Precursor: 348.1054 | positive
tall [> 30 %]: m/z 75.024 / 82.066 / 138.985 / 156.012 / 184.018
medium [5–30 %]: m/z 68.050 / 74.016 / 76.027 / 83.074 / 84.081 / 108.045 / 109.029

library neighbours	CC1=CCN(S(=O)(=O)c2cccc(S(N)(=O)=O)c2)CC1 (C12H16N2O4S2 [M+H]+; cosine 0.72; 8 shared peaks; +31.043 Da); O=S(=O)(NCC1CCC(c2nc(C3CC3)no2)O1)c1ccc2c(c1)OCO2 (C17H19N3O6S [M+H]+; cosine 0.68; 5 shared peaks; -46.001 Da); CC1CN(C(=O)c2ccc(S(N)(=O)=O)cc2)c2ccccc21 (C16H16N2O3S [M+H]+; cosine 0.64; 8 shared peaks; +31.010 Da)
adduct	[M+H]+
formula	C13H21N3O4S2
fragments	156.012 C6H6NO2S+, 138.985 C6H3O2S+, 84.081 C5H10N+, 83.074 C5H9N+, 82.066 C5H8N+, 75.024 C6H3+, 74.016 C6H2+, 68.050 C4H6N+
groups	tertiary amine; sulfonamide; benzene ring; pyrrolidine
name	4-({3-[(dimethylamino)methyl]pyrrolidin-1-yl}sulfonyl)benzene-1-sulfonamide
smiles	CN(C)CC1CCN(S(=O)(=O)c2ccc(S(N)(=O)=O)cc2)C1
instrument	Bruker timsTOF Pro 2
collision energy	60 eV
ccs	181.3
